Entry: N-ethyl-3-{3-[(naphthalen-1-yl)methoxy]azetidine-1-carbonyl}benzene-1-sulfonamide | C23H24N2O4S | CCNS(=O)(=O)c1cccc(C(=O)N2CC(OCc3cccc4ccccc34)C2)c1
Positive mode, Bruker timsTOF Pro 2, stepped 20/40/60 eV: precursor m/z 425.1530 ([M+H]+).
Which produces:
High, 30-100%: m/z 141.070 [C11H9+]
Mid, 5-30%: m/z 115.055
Low, 0-5%: m/z 212.038 [C9H10NO3S+] 167.086 [C13H11+] 425.154 [C23H25N2O4S+]
CCS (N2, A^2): 198.4
